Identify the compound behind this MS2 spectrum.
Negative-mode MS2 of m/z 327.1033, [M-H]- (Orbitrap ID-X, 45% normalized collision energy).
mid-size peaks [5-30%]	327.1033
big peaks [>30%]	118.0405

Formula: C15H16N6OS
Smiles: O=C(NC1CCN(c2nccs2)CC1)c1ccc2[nH]cnc2n1
